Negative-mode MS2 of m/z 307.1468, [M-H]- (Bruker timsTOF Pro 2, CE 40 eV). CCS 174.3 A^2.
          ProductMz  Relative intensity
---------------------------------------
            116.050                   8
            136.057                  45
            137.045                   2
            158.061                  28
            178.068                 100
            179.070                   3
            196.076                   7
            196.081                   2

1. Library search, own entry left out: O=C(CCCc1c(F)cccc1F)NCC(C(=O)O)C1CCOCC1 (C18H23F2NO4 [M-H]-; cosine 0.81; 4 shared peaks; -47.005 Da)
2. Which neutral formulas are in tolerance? C16H21FN2O3 (+1.5 ppm), C13H26Cl2N4 (+2.0 ppm), C14H23F3N2S (+2.2 ppm), C16H24ClF3 (+7.2 ppm); 26 CHNOPSFCl formulas within 10 ppm
3. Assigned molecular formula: C16H21FN2O3
4. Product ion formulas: 178.068 C10H9FNO-, 158.061 C10H8NO-, 136.057 C8H7FN-, 116.050 C8H6N-
5. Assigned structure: O=C(CC1CCCCC(=O)N1)NCc1ccc(CO)c(F)c1
6. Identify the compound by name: N-{[3-fluoro-4-(hydroxymethyl)phenyl]methyl}-2-(7-oxoazepan-2-yl)acetamide
